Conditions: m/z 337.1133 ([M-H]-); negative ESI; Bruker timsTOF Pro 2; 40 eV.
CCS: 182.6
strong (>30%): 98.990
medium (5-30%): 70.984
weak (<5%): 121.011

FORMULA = C18H18N4OS
SMILES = c1ccc(CC)cc1NC(=O)c1ccc(CSc2nnc[nH]2)cc1
